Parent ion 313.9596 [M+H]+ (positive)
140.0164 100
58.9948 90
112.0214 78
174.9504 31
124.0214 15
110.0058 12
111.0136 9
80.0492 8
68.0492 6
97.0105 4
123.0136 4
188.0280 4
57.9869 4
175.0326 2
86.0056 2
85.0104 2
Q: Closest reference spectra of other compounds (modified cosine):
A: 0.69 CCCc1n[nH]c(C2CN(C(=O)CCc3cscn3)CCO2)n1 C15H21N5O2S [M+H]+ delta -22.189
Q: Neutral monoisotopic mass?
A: 312.9521
Q: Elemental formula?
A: C10H8BrN3O2S
Q: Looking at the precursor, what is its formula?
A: C10H9BrN3O2S+
Q: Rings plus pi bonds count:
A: 8
Q: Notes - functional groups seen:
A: thiazole; pyrimidine; aryl bromide
Q: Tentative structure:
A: Brc1cnc(OC2(c3nccs3)COC2)nc1
Q: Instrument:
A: Orbitrap ID-X
Q: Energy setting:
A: NCE 60
